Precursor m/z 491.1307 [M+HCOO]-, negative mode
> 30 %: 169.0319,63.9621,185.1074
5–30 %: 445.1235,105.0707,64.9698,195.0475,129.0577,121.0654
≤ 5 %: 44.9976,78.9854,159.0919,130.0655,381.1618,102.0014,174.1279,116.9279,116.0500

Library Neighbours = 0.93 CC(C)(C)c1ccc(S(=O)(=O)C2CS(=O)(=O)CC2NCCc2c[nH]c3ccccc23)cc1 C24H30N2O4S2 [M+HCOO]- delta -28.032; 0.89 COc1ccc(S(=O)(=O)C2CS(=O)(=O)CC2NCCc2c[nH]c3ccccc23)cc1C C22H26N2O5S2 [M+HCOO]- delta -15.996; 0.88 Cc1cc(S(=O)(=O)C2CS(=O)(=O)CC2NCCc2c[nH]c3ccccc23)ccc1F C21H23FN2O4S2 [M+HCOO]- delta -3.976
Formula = C22H26N2O4S2
Precursor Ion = C23H27N2O6S2-
Fragments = 445.1235 C22H25N2O4S2-, 195.0475 C10H11O2S-, 185.1074 C12H13N2-, 169.0319 C8H9O2S-, 129.0577 C9H7N-, 105.0707 C8H9-, 64.9698 HO2S-, 63.9621 O2S-
Smiles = O=S(=O)(c1ccc(CC)cc1)C1CS(=O)(=O)CC1NCCc1c[nH]c2ccccc12
Instrument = Orbitrap ID-X, MSn scans merged into one pseudo-MS2
Collision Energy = merged NCE 15/20/40/60
